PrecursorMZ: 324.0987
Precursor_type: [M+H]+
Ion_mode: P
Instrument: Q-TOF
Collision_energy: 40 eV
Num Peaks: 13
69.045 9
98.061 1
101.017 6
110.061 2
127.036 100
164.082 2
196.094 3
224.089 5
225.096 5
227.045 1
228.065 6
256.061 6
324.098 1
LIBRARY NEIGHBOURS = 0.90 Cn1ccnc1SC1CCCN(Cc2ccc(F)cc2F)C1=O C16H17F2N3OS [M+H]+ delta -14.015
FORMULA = C15H15F2N3OS
PRECURSOR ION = C15H16F2N3OS+
FRAGMENTS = 256.061 C12H12F2NOS+; 228.065 C11H12F2NS+; 224.089 C12H12F2NO+; 127.036 C7H5F2+; 69.045 C3H5N2+
SMILES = O=C1C(Sc2ncc[nH]2)CCCN1Cc1ccc(F)cc1F
